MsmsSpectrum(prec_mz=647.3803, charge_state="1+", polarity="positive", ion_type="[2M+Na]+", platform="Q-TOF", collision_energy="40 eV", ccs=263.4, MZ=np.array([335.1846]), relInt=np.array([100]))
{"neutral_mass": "312.1950", "formula": "C18H24N4O", "fragments": "335.1846 C18H24N4NaO+"}
